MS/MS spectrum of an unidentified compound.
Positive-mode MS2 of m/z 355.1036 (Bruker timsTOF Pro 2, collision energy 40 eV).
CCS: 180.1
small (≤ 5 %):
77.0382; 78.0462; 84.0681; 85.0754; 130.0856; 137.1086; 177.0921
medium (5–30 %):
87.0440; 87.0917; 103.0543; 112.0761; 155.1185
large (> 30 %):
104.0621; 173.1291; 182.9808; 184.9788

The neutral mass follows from [M+H]+ as 355.1036 - 1.0073 = 354.0963 Da.
Elemental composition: C16H23BrN2O2, +5.7 ppm, RDBE 6.
Observed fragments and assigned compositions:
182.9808 C8H8Br+, loss of C8H16N2O2
173.1291 C8H17N2O2+, loss of C8H7Br
155.1185 C8H15N2O+, loss of C8H9BrO
112.0761 C6H10NO+, loss of C10H14BrNO
104.0621 C8H8+, loss of C8H16BrN2O2
103.0543 C8H7+, loss of C8H17BrN2O2
87.0917 C4H11N2+, loss of C12H13BrO2
87.0440 C4H7O2+, loss of C12H17BrN2
78.0462 C6H6+, loss of C10H18BrN2O2
The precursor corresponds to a C16H23BrN2O2 species with structure CC(c1ccc(Br)cc1)N1CCN(CCCC(=O)O)CC1.
